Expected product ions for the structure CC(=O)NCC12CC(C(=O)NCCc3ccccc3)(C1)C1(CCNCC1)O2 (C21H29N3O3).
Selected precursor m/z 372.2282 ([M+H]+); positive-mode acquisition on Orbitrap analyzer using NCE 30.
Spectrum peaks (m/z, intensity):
m/z	Intensität	Zuordnung
105.0699	11	C8H9+
119.0855	44
134.0965	11	C9H12N+
146.0965	19	C10H12N+
148.1121	19	C10H14N+
162.0914	68	C10H12NO+
174.0914	100	C11H12NO+
176.1072	9	C11H14NO+
178.1228	30	C11H16NO+
191.1180	24	C11H15N2O+
196.1334	7	C11H18NO2+
204.1020	19	C12H14NO2+
205.1337	18	C12H17N2O+
221.1287	8	C12H17N2O2+
233.1286	26	C13H17N2O2+
251.1391	10	C13H19N2O3+
266.1542	35	C18H20NO+
295.1807	7	C19H23N2O+
325.1910	28	C20H25N2O2+
343.2014	7	C20H27N2O3+
